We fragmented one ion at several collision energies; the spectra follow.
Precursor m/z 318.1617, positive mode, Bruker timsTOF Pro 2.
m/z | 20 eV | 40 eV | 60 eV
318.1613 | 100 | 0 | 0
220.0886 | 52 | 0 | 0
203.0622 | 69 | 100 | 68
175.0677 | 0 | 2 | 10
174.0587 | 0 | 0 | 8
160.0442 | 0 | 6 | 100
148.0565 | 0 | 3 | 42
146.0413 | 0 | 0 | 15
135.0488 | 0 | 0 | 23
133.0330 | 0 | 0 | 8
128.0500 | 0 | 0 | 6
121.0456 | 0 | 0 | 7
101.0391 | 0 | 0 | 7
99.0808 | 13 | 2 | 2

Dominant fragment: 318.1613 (C17H21FN3O2+) at low energy, 160.0442 (C9H5FN2+) at high energy.
Question: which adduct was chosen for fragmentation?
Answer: [M+H]+
Question: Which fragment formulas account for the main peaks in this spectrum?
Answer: 220.0886 C11H11FN3O+, 203.0622 C11H8FN2O+, 175.0677 C10H8FN2+, 160.0442 C9H5FN2+, 146.0413 C9H5FN+, 99.0808 C6H11O+
Question: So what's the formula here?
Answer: C17H20FN3O2
Question: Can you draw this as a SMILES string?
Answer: CCC1(NC(=O)c2ccn(-c3ccc(F)cc3C)n2)CCOC1
Question: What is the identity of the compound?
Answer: N-(3-ethyloxolan-3-yl)-1-(4-fluoro-2-methylphenyl)-1H-pyrazole-3-carboxamide
